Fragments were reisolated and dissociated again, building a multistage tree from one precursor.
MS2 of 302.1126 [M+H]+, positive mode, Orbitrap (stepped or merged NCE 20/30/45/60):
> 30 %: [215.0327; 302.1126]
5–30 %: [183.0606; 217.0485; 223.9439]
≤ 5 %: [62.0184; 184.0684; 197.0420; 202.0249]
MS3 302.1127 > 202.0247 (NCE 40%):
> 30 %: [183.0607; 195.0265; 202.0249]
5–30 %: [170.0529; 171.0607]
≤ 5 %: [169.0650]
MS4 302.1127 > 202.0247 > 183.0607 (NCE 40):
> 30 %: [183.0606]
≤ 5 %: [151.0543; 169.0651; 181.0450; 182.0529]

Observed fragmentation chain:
C16H17FN3S+ -(C4H10N3)-> C12H7FS+
Question: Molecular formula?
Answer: C16H16FN3S
Question: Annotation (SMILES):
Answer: c1cc(F)ccc1Sc1ccccc1CNC1=NCCN1
Question: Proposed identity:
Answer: N-(4,5-dihydro-1H-imidazol-2-yl)-N-{2-[(4-fluorophenyl)sulfanyl]benzyl}amine
